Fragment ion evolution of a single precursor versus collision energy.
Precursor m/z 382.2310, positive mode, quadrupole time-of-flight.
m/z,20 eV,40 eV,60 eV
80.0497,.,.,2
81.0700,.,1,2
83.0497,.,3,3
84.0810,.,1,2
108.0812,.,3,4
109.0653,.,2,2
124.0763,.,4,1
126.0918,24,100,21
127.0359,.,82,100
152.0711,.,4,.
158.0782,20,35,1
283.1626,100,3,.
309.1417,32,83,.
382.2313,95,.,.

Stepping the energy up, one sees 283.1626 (C15H21F2N2O+) lose its lead to 127.0359 (C7H5F2+).
ADDUCT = [M+H]+
FRAGMENTS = 309.1417 C16H19F2N2O2+; 283.1626 C15H21F2N2O+; 158.0782 C8H10F2N+; 127.0359 C7H5F2+; 126.0918 C7H12NO+
FORMULA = C20H29F2N3O2
SMILES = CC(C)CNC(=O)N1CCCC(CC(=O)N(C)Cc2c(F)cccc2F)C1
NAME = 3-({[(2,6-difluorophenyl)methyl](methyl)carbamoyl}methyl)-N-(2-methylpropyl)piperidine-1-carboxamide
